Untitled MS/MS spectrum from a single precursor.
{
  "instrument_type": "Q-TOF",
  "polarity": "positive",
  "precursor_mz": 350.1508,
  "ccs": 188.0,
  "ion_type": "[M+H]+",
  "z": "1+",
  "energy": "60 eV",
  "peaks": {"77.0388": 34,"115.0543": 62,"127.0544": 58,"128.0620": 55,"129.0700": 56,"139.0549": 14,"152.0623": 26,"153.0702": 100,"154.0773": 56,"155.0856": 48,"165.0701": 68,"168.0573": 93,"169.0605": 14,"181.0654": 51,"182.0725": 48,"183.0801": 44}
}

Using [M+H]+, the arithmetic 350.1508 - 1.0073 gives 349.1435 Da for M.
10 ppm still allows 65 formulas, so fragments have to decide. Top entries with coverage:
C13H19N9OS +0.6 ppm, 100%
C17H20FN3O4 -0.7 ppm, 100%
C20H19N3O3 +2.5 ppm, 100%
C15H20ClN7O +5.0 ppm, 100%
C14H20N7O2P +5.5 ppm, 100%
Equal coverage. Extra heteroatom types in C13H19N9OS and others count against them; C20H19N3O3 stands (+2.5 ppm, RDBE 13).
Key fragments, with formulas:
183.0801 C13H11O+, loss of C7H9N3O2
181.0654 C13H9O+, loss of C7H11N3O2
165.0701 C13H9+, loss of C7H11N3O3
155.0856 C12H11+, loss of C8H9N3O3
154.0773 C12H10+, loss of C8H10N3O3
153.0702 C12H9+, loss of C8H11N3O3
152.0623 C12H8+, loss of C8H12N3O3
139.0549 C11H7+, loss of C9H13N3O3
77.0388 C6H5+, loss of C14H15N3O3; phenyl
Substructures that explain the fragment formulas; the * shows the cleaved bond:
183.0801 *Cc1cccc(Oc2ccccc2)c1
181.0654 *Cc1cccc(Oc2ccccc2)c1
77.0388 *c1ccccc1
Identified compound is 5,6-dimethyl-3-oxo-N-[(3-phenoxyphenyl)methyl]-2,3-dihydropyridazine-4-carboxamide; C20H19N3O3; Cc1n[nH]c(=O)c(C(=O)NCc2cccc(Oc3ccccc3)c2)c1C
